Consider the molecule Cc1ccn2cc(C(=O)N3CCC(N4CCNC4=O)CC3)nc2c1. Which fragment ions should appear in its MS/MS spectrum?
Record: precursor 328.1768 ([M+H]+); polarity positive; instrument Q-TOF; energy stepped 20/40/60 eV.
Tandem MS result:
[77.039:8] C6H5+
[104.050:13] C7H6N+
[131.061:30] C8H7N2+
[159.056:100] C9H7N2O+
[242.129:6] C14H16N3O+
[245.103:3]
[328.178:76] C17H22N5O2+
